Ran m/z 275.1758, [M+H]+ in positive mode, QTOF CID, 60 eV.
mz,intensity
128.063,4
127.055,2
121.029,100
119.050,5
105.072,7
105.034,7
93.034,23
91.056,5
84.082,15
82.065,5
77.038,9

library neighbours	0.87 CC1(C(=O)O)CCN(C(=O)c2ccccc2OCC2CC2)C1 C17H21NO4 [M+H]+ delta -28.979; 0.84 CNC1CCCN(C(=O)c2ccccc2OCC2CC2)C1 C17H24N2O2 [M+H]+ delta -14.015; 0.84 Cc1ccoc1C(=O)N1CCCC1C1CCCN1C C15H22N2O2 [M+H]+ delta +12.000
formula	C16H22N2O2
precursor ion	C16H23N2O2+
fragments	121.029 C7H5O2+; 119.050 C8H7O+; 105.072 C8H9+; 105.034 C7H5O+; 93.034 C6H5O+; 84.082 C5H10N+; 82.065 C5H8N+; 77.038 C6H5+
rdbe	7
name	1-{1-[2-(cyclopropylmethoxy)benzoyl]pyrrolidin-3-yl}methanamine
smiles	NCC1CCN(C(=O)c2ccccc2OCC2CC2)C1
